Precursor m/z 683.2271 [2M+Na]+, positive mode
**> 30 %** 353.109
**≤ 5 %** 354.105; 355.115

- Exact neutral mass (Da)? 330.1191
- What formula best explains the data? C15H17F3N2O3
- Instrument: Bruker timsTOF Pro 2
- Which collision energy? 20 eV
- CCS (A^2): 242.8
